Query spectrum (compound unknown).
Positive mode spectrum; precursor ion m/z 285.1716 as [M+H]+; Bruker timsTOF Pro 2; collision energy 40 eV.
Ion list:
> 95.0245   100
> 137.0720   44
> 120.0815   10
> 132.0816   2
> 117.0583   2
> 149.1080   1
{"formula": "C16H20N4O", "smiles": "c1cc(C2CCN(C(=O)c3ccn(C(C)C)n3)C2)ccn1"}
